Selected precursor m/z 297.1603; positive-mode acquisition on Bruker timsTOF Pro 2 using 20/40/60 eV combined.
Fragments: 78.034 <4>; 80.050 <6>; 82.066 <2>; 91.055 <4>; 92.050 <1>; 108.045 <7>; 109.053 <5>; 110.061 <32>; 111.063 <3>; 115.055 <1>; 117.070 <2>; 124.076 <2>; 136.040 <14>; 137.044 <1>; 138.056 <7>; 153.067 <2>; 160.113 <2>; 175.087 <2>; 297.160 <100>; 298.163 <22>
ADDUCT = [M+H]+
FORMULA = C18H20N2O2
PRECURSOR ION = C18H21N2O2+
FRAGMENTS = 138.056 C7H8NO2+; 136.040 C7H6NO2+; 110.061 C6H8NO+; 109.053 C6H7NO+; 108.045 C6H6NO+; 91.055 C7H7+; 80.050 C5H6N+; 78.034 C5H4N+
DIAGNOSTIC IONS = 91.055 = benzyl/tropylium
GROUPS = amide; benzene ring; pyridine; piperidine
SMILES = Cn1ccc(C(=O)N2CCC(c3ccccc3)CC2)cc1=O
